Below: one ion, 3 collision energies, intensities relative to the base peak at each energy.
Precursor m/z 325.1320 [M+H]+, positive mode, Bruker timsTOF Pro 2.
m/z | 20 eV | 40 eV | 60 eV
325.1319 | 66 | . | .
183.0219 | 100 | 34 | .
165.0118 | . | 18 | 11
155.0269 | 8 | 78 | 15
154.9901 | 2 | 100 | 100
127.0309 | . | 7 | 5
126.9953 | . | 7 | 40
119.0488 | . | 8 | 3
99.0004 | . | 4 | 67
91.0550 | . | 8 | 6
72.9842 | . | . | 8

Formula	C16H21ClN2O3
Smiles	CCOc1cc(Cl)ccc1C(=O)N1CC2OCCN(C)C2C1
